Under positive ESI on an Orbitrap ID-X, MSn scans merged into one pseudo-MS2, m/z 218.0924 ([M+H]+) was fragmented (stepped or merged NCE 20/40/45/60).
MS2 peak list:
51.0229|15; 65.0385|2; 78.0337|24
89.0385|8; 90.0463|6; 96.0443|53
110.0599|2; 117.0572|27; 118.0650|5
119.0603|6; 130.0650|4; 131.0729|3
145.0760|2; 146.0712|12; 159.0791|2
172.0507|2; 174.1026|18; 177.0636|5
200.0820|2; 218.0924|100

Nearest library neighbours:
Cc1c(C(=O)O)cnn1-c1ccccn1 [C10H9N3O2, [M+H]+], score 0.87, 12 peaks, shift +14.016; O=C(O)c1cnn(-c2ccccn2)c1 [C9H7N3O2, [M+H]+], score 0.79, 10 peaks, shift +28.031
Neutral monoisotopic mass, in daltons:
217.0851
Possible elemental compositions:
C11H11N3O2 (0.0 ppm), C8H15ClF3N (+2.8 ppm), C6H12ClN7 (+3.9 ppm), C6H14F3N3S (-4.3 ppm)
Give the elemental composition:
C11H11N3O2
Top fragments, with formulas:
174.1026 C10H12N3+; 146.0712 C8H8N3+; 78.0337 C5H4N+
Degrees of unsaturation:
8
Q: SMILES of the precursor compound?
CCc1c(C(=O)O)cnn1-c1ccccn1
